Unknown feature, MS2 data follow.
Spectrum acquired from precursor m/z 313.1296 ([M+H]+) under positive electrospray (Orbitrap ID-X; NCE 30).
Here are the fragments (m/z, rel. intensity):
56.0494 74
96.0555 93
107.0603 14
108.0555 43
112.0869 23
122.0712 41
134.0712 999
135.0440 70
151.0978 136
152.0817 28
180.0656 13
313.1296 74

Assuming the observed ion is [M+H]+, M is 313.1296 - 1.0073 = 312.1223 Da.
My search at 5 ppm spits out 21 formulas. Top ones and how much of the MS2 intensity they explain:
C16H16N4O3 +0.3 ppm, 100%
C9H16N10OS -1.9 ppm, 95%
C11H17ClN8O +3.0 ppm, 99%
C13H17FN4O4 -3.4 ppm, 100%
C10H17N8O2P +3.6 ppm, 99%
Result: C16H16N4O3 (+0.3 ppm, RDBE 11). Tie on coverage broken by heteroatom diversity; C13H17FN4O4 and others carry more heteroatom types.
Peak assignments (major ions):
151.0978 C7H11N4+, loss of C9H6O3
135.0440 C8H7O2+, loss of C8H10N4O; methylenedioxybenzyl or methoxybenzoyl
134.0712 C7H8N3+, loss of C9H9NO3
122.0712 C6H8N3+, loss of C10H9NO3
108.0555 C5H6N3+, loss of C11H11NO3
96.0555 C4H6N3+, loss of C12H11NO3
56.0494 C3H6N+, loss of C13H11N3O3
The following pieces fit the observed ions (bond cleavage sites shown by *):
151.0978 *N1CC(Nc2ccncn2)C1
135.0440 *Cc1ccc2c(c1)OCO2
134.0712 *CC(C*)Nc1ccncn1
108.0555 *C(*)Nc1ccncn1
The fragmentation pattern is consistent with O=C(Cc1ccc2c(c1)OCO2)N1CC(Nc2ccncn2)C1, formula C16H16N4O3.
